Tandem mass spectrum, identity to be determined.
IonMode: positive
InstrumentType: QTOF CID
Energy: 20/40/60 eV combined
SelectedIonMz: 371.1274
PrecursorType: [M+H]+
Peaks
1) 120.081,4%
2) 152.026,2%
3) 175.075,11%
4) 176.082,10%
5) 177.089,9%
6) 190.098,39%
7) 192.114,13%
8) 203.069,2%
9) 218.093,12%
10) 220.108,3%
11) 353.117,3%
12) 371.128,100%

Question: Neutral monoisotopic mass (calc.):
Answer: 370.1197
Question: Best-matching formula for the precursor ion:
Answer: C19H20ClN4O2+
Question: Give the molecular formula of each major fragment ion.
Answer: 218.093 C11H12N3O2+, 192.114 C10H14N3O+, 190.098 C10H12N3O+, 176.082 C9H10N3O+, 120.081 C8H10N+
Question: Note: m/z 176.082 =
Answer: C9H10N3O+
Question: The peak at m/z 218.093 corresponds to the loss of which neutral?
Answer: C8H8ClN
Question: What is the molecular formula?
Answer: C19H19ClN4O2
Question: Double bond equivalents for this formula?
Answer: 12
Question: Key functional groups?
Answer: amide, benzene ring, pyridine, pyrazole, aryl chloride
Question: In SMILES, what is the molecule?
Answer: Clc1cccc2c1CN(C(=O)Cc1c(C)nc3c(c1C)c(=O)[nH]n3C)C2
